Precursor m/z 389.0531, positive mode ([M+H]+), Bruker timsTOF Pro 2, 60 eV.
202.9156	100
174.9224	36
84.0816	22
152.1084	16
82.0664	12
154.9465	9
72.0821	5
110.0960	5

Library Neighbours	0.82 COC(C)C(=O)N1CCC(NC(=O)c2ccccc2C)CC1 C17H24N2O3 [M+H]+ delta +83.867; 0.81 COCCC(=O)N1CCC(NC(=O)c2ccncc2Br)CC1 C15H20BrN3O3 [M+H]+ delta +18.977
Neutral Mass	388.0456
Formula	C15H21BrN2O3S
Fragments	202.9156 C6H4BrOS+, 174.9224 C5H4BrS+, 152.1084 C9H14NO+, 84.0816 C5H10N+, 82.0664 C5H8N+
Groups	amide, sulfone, primary amine, benzene ring, piperidine, aryl bromide
Smiles	CC(C)(C(=O)N1CCCC(N)C1)S(=O)(=O)c1ccc(Br)cc1
